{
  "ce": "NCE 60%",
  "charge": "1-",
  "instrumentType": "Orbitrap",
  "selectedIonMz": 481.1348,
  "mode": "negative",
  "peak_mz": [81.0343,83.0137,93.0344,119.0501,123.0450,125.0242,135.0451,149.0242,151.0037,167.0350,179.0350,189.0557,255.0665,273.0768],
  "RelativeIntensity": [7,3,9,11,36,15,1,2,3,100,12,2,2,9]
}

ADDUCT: [M+HCOO]-
NEUTRAL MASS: 436.1369
FORMULA: C21H24O10
CLASS: Flavonoid glycosides
NP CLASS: Shikimates and Phenylpropanoids > Flavonoids
SMILES: O=C(CCc1ccc(O)cc1)c1c(O)cc(O)cc1OC1OC(CO)C(O)C(O)C1O
NAME: Phlorizin
REPORTED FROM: Malus pumila, Malus domestica, Punica granatum and 11 more
